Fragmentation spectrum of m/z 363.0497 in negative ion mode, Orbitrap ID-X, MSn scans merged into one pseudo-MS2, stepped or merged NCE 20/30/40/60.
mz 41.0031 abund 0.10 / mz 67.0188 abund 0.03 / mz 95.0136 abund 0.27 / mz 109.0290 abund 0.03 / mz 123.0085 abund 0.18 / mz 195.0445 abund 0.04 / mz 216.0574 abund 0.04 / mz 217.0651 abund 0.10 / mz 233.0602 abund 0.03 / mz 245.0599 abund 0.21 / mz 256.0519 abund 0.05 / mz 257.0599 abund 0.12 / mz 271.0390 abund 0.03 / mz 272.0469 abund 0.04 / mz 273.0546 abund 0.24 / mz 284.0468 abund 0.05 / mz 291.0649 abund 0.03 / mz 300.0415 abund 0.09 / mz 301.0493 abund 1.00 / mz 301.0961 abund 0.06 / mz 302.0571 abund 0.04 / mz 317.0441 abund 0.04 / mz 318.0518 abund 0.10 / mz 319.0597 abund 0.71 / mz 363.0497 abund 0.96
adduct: [M-H]-
formula: C20H12O7
precursor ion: C20H11O7-
rdbe: 15
class: 1-benzopyrans
smiles: O=C1OC2(c3ccccc31)c1ccc(O)c(O)c1Oc1c2ccc(O)c1O
name: Gallein
